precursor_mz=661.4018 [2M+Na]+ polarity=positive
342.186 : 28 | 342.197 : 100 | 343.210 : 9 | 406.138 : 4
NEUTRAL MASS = 319.2060
FORMULA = C18H26FN3O
PRECURSOR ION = C36H52F2N6NaO2+
INSTRUMENT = Bruker timsTOF Pro 2
COLLISION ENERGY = 40 eV
CCS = 264.0
